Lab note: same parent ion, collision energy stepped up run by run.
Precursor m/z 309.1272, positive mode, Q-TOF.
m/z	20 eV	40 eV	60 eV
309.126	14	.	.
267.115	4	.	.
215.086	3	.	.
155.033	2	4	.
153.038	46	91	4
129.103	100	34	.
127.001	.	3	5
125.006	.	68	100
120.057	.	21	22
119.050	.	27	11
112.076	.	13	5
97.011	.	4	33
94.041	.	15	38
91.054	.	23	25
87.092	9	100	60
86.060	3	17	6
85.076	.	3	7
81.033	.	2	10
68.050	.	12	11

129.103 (C6H13N2O+) dominates at low energy and 125.006 (C6H5OS+) at high energy.
{"adduct": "[M+H]+", "fragments": "153.038 C8H9OS+; 129.103 C6H13N2O+; 125.006 C6H5OS+; 112.076 C6H10NO+; 97.011 C5H5S+; 94.041 C6H6O+; 87.092 C4H11N2+; 86.060 C4H8NO+", "formula": "C15H20N2O3S", "name": "1-(4-acetylpiperazin-1-yl)-2-[(4-hydroxyphenyl)sulfanyl]propan-1-one", "smiles": "CC(=O)N1CCN(C(=O)C(C)Sc2ccc(O)cc2)CC1"}
